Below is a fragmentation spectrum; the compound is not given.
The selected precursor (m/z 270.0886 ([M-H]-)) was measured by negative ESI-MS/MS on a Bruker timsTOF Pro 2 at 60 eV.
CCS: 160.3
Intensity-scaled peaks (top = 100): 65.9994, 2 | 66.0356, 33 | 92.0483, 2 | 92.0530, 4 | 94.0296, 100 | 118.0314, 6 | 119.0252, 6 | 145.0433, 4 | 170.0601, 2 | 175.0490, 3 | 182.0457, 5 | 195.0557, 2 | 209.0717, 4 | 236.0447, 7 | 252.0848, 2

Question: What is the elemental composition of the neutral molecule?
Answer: C14H13N3O3
Question: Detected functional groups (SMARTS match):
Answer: amide; benzene ring; pyridine
Question: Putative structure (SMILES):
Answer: C(=O)(Nc1ccccc1C(=O)NC)c1cc[nH]c(=O)c1
Question: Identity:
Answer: N-[2-(methylcarbamoyl)phenyl]-2-oxo-1,2-dihydropyridine-4-carboxamide
